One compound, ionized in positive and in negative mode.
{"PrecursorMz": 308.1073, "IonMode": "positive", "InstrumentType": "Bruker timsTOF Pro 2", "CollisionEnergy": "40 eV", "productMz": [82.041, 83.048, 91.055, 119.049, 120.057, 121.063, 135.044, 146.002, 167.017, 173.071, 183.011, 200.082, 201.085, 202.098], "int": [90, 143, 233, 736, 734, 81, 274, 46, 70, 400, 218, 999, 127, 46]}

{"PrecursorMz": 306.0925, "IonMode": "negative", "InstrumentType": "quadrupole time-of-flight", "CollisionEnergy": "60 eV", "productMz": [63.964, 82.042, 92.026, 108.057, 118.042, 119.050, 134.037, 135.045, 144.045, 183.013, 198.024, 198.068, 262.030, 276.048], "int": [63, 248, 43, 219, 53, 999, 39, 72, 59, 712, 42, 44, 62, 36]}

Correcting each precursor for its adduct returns 307.1000 from 308.1073 as [M+H]+, 307.0998 from 306.0925 as [M-H]-.
FORMULA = C14H17N3O3S
FRAGMENTS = from the [M-H]- precursor, 183.013 C8H7O3S-; 119.050 C8H7O-; 108.057 C5H6N3-; 82.042 C3H4N3-; 63.964 O2S-
SMILES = CC(C)n1nccc1NS(=O)(=O)c1ccc2c(c1)CCO2
NAME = N-[1-(propan-2-yl)-1H-pyrazol-5-yl]-2,3-dihydro-1-benzofuran-5-sulfonamide
